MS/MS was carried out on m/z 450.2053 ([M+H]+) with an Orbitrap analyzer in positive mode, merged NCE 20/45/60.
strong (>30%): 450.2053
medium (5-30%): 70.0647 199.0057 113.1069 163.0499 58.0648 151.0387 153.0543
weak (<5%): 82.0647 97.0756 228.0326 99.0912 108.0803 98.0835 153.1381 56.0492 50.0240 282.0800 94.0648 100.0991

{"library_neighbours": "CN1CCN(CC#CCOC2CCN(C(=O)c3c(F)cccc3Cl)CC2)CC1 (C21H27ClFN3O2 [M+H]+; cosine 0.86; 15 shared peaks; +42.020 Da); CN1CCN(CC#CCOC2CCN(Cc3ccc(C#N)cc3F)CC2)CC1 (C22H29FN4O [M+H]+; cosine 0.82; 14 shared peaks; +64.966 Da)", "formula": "C22H31N3O5S", "precursor_ion": "C22H32N3O5S+", "smiles": "CN1CCN(CC#CCOC2CCN(S(=O)(=O)c3ccc4c(c3)OCCO4)CC2)CC1"}
